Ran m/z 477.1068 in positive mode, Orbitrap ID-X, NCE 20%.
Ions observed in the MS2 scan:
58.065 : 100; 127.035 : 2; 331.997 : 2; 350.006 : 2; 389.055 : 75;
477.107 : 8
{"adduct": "[M+H]+", "candidate_formulas": "C18H22F2N4O5S2 (-0.9 ppm), C12H23F2N8O4PS2 (+1.2 ppm), C21H21N2O9P (+2.2 ppm), C17H21ClF4N2O7 (+4.6 ppm); 225 CHNOPSFCl formulas within 5 ppm", "formula": "C18H22F2N4O5S2", "precursor_ion": "C18H23F2N4O5S2+", "fragments": "389.055 C14H15F2N4O3S2+, 58.065 C3H8N+", "smiles": "CC(Oc1cc(NS(=O)(=O)N2CCC2)nc(SCc2cccc(F)c2F)n1)C(O)CO"}
